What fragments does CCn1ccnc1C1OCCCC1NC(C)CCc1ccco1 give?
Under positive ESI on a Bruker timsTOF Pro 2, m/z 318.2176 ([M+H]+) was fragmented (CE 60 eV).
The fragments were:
BEGIN PEAKS
81.0335 / 52 = C5H5O+,
81.0447 / 98 = C4H5N2+,
82.0526 / 80 = C4H6N2+,
84.0809 / 38 = C5H10N+,
109.0765 / 100 = C6H9N2+,
110.0839 / 44 = C6H10N2+,
123.0558 / 25 = C6H7N2O+,
151.0874 / 27 = C8H11N2O+
END PEAKS
CCS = 171.7
